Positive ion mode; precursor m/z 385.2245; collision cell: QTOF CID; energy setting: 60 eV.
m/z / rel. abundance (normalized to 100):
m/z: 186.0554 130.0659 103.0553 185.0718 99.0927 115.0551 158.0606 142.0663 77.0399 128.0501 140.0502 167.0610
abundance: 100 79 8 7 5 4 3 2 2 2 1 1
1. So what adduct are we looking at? [M+H]+
2. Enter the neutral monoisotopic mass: 384.2161
3. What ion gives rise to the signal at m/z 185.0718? C11H9N2O+
4. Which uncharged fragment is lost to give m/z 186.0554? C10H21N3O
5. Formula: C21H28N4O3
6. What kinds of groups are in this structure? amide; phenol; tertiary amine; benzene ring; pyridine; piperazine
7. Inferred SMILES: CCC(C)NC(=O)CN1CCN(C(=O)c2c(O)nc3ccccc3c2C)CC1
